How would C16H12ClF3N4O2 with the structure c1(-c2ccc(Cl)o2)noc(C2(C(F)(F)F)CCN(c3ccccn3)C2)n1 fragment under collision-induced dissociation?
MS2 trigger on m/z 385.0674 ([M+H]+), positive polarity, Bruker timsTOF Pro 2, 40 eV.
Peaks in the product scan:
**over 30%** 107.061 [C6H7N2+], 137.021, 195.073 [C10H9F2N2+], 215.079 [C10H10F3N2+], 243.074
**5 to 30%** 78.034, 109.026 [C4H4F3+], 119.061 [C7H7N2+], 175.067 [C10H8FN2+], 214.071 [C10H9F3N2+], 270.085
**up to 5%** 89.020 [C4H3F2+], 117.015, 145.076 [C9H9N2+], 146.084 [C9H10N2+], 148.037, 187.048 [C8H6F3N2+], 193.057 [C10H7F2N2+], 213.064 [C10H8F3N2+], 223.068
